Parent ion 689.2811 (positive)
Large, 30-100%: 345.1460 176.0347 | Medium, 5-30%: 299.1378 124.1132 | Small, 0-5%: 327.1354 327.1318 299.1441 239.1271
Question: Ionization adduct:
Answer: [2M+H]+
Question: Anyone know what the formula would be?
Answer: C18H20N2O5
Question: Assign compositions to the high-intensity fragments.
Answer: 345.1460 C18H21N2O5+; 299.1378 C17H19N2O3+; 176.0347 C9H6NO3+; 124.1132 C8H14N+
Question: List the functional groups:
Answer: carboxylic acid; amide; lactam; benzene ring; pyrrolidine
Question: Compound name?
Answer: 1-(3-oxo-3,4-dihydro-2H-1,4-benzoxazine-7-carbonyl)-octahydro-1H-indole-2-carboxylic acid
Question: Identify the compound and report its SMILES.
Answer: O=C1COc2cc(C(=O)N3C(C(=O)O)CC4CCCCC43)ccc2N1
Question: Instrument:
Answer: Bruker timsTOF Pro 2
Question: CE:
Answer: 40 eV
Question: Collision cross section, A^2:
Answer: 260.7
